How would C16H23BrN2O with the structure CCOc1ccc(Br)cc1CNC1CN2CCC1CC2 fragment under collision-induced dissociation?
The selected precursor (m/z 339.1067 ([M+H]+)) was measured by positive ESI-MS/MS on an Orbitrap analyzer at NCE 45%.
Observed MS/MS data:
intense (30-100%): m/z 168.965	266.018
moderate (5-30%): m/z 57.070	70.065	161.071	238.023	283.045	339.107
faint (0-5%): m/z 68.049	113.071	265.034
